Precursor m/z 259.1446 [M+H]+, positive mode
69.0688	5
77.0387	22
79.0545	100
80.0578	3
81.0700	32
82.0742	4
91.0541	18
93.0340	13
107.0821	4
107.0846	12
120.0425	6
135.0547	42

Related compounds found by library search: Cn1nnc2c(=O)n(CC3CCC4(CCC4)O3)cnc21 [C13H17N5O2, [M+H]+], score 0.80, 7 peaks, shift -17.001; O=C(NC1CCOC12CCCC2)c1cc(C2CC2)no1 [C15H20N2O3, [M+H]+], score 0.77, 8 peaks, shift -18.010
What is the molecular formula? C15H18N2O2
Structure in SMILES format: Oc1ccc(-c2noc(CCC3CCCC3)n2)cc1
Any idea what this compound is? 4-[5-(2-cyclopentylethyl)-1,2,4-oxadiazol-3-yl]phenol
Instrument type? Bruker timsTOF Pro 2
Energy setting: 40 eV
CCS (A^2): 167.2
